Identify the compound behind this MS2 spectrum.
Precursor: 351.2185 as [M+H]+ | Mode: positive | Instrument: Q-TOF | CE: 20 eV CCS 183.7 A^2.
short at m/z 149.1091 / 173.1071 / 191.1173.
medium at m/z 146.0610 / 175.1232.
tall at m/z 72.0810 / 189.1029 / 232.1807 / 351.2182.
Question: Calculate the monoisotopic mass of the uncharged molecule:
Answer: 350.2107
Question: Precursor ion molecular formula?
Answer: C21H27N4O+
Question: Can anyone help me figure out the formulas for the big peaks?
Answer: 232.1807 C14H22N3+, 189.1029 C11H13N2O+, 175.1232 C11H15N2+, 146.0610 C9H8NO+, 72.0810 C4H10N+
Question: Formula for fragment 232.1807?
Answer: C14H22N3+
Question: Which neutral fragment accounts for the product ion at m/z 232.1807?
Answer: C7H5NO
Question: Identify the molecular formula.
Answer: C21H26N4O
Question: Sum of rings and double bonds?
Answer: 11
Question: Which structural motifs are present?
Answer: tertiary amine; benzene ring; pyridine; pyrrolidine
Question: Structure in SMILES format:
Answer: CC(c1nc2ccccc2o1)N(C)CC1CCN(C)C1c1cccnc1
